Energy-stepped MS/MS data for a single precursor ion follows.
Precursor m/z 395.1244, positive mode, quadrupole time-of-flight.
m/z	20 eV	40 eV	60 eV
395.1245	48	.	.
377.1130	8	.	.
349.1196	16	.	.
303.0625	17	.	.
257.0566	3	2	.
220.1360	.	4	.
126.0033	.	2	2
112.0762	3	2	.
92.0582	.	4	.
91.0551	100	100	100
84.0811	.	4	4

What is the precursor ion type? [M+H]+. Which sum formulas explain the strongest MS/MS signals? 349.1196 C15H20F3N2O2S+; 303.0625 C9H14F3N2O4S+. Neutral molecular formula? C16H21F3N2O4S. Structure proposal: O=C(O)C1CCN(S(=O)(=O)N(CCC(F)(F)F)Cc2ccccc2)CC1.
